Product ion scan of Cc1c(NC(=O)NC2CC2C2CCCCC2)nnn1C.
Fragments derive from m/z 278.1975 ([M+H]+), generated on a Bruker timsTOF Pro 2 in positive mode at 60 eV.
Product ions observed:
mz,intensity,formula
77.0389,31,C6H5+
79.0544,156,C6H7+
81.0703,279,C6H9+
82.0288,22,C4H4NO+
83.0606,405,C4H7N2+
113.0820,32,C4H9N4+
139.0621,999,C5H7N4O+
